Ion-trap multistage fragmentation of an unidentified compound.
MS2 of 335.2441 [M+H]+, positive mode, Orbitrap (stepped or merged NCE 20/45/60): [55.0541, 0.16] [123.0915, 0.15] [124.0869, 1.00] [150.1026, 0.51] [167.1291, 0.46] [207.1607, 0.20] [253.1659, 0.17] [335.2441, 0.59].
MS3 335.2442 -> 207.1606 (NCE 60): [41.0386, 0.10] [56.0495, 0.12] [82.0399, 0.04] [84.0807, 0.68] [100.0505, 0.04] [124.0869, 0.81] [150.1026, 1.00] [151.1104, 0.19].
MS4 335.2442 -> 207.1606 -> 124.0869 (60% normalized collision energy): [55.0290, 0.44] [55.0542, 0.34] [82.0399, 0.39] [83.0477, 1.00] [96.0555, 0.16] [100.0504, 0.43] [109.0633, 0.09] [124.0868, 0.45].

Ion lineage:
C18H31N4O2+ -(C7H12O2)-> C11H19N4+ -(C5H9N)-> C6H10N3+
Formula: C18H30N4O2
Smiles: CCC(OC1CCCCC1)C(=O)NC(C)c1nnc2n1CCCC2
